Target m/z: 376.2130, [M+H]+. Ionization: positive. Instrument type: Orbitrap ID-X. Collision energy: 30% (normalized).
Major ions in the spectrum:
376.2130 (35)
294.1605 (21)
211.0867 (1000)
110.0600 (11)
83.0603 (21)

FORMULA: C22H25N5O
FRAGMENTS: 211.0867 C13H11N2O+
SMILES: Cc1cncn1C1CCN(C(=O)c2cn(CCCC#N)c3ccccc23)CC1
